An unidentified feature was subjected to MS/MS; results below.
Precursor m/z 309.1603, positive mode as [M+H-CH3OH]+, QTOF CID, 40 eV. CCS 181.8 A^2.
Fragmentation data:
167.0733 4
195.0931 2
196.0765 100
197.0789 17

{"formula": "C20H24N2O3", "name": "N-[(4-methoxyoxan-4-yl)methyl]-2-(phenylamino)benzamide", "smiles": "COC1(CNC(=O)c2ccccc2Nc2ccccc2)CCOCC1"}
